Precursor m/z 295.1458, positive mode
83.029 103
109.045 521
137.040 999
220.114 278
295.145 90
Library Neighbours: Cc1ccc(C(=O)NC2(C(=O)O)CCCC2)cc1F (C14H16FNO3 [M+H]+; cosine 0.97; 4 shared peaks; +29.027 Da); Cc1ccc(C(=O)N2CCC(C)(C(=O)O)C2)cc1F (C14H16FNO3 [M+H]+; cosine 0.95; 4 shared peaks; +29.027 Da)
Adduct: [M+H]+
Formula: C15H19FN2O3
Fragments: 220.114 C13H15FNO+; 137.040 C8H6FO+; 109.045 C7H6F+
Neutral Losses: C2H5NO2 (glycine) to 220.114
Smiles: O=C(c1ccc(F)c(C)c1)N1CCC(C)(NCC(=O)O)C1
Instrument: Bruker timsTOF Pro 2
Collision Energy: 20/40/60 eV combined
Ccs: 168.8
